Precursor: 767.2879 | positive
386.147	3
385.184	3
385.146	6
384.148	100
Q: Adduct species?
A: [2M+H]+
Q: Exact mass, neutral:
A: 383.1401
Q: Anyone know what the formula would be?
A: C21H22ClN3O2
Q: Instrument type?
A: Bruker timsTOF Pro 2
Q: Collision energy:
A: 20 eV
Q: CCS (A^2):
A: 282.0
